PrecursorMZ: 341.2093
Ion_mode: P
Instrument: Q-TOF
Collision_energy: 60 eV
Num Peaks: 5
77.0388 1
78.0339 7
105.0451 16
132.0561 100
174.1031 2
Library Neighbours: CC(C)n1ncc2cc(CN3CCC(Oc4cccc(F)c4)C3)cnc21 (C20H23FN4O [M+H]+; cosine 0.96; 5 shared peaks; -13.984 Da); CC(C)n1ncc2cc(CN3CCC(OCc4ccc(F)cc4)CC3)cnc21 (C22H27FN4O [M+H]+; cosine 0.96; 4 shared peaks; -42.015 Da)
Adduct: [M+H]+
Formula: C18H24N6O
Fragments: 132.0561 C7H6N3+; 105.0451 C6H5N2+; 78.0339 C5H4N+
Smiles: CC(C)n1ncc2cc(CNC3CCOC3c3nccn3C)cnc21
Name: (2S,3S)-2-(1-methyl-1H-imidazol-2-yl)-N-{[1-(propan-2-yl)-1H-pyrazolo[3,4-b]pyridin-5-yl]methyl}oxolan-3-amine
